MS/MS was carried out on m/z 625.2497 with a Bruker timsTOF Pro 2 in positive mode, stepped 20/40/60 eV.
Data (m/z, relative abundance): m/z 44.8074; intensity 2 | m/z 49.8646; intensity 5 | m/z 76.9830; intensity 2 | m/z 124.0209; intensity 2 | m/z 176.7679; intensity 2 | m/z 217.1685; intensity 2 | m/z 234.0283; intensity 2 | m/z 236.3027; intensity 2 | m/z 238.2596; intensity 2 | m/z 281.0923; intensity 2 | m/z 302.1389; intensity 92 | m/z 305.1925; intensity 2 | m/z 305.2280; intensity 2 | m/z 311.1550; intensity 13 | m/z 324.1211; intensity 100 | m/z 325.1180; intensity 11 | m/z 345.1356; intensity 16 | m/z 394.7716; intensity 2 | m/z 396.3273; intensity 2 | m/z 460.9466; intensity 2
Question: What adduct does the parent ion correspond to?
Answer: [2M+Na]+
Question: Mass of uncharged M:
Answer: 301.1314
Question: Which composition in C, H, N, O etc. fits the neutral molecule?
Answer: C17H19NO4
Question: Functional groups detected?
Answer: carboxylic acid; tertiary amine; benzene ring; pyrrolidine; furan
Question: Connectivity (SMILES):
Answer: Cc1ccc2oc(CN3CC4COCC4(C(=O)O)C3)cc2c1
